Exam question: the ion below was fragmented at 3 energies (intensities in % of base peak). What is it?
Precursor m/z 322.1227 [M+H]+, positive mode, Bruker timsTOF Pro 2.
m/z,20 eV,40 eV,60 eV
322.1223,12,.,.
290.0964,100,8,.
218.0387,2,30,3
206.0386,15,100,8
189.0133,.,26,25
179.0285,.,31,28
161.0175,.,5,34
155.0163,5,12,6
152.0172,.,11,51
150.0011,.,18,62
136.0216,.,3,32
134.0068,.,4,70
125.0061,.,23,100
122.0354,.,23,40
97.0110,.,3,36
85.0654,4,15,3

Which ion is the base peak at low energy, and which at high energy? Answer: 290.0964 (C14H16N3O2S+) and 125.0061 (C6H5OS+), respectively.
fragments: 290.0964 C14H16N3O2S+; 218.0387 C10H8N3OS+; 206.0386 C9H8N3OS+; 189.0133 C9H5N2OS+; 155.0163 C7H7O2S+; 152.0172 C7H6NOS+; 150.0011 C7H4NOS+; 125.0061 C6H5OS+
formula: C15H19N3O3S
smiles: COCc1ccsc1C(=O)Nc1cnn(CC2CCCO2)c1
